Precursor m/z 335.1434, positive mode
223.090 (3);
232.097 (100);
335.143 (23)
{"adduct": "[M+H]+", "candidate_formulas": "C12H25F2O6P (+1.3 ppm), C17H22N2O3S (+3.0 ppm), C18H15FN6 (+5.7 ppm), C9H19ClN10O2 (-5.9 ppm); 62 CHNOPSFCl formulas within 10 ppm", "formula": "C17H22N2O3S", "smiles": "O=C(c1cccc(NC(=O)C2CCOCC2)c1)N1CCSCC1", "instrument": "Bruker timsTOF Pro 2", "collision_energy": "20 eV", "ccs": "186.4"}
